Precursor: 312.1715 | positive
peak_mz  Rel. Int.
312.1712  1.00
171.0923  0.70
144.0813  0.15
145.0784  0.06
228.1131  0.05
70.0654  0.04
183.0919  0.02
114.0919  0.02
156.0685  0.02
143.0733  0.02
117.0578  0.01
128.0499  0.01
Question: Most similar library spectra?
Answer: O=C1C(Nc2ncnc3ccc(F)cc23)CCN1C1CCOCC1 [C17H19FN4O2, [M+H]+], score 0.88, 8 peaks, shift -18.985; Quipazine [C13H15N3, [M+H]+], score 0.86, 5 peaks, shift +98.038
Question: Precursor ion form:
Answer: [M+H]+
Question: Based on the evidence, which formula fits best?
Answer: C18H21N3O2
Question: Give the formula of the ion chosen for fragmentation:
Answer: C18H22N3O2+
Question: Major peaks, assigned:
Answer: 228.1131 C13H14N3O+; 171.0923 C11H11N2+; 145.0784 C9H9N2+; 70.0654 C4H8N+
Question: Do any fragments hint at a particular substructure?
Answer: 70.0654 = pyrrolinium (proline/pyrrolidine immonium)
Question: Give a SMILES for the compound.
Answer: C1CC(Nc2ccnc3ccccc23)C(=O)N1C1CCOCC1
Question: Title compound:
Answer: 1-(oxan-4-yl)-3-[(quinolin-4-yl)amino]pyrrolidin-2-one
Question: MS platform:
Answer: Bruker timsTOF Pro 2
Question: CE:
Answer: stepped 20/40/60 eV
Question: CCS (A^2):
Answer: 179.4
